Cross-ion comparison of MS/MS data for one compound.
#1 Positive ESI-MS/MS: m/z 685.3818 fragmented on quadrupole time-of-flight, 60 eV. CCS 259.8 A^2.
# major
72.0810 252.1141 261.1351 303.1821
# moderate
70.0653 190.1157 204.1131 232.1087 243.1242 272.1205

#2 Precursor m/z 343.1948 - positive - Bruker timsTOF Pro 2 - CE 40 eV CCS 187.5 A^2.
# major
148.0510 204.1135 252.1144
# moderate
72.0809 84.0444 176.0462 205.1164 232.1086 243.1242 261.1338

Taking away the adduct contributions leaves 342.1873 from 685.3818 as [2M+H]+, 342.1875 from 343.1948 as [M+H]+.
- Which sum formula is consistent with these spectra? C16H24F2N4O2
- For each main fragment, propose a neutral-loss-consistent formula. from the [2M+H]+ precursor, 303.1821 C16H23N4O2+, 261.1351 C13H17N4O2+, 252.1141 C12H15FN3O2+, 204.1131 C11H14N3O+, 72.0810 C4H10N+
- Structure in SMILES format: CC(C)Cn1cc(NC(=O)C2CC(=O)N(C(C)C)C2)c(C(F)F)n1
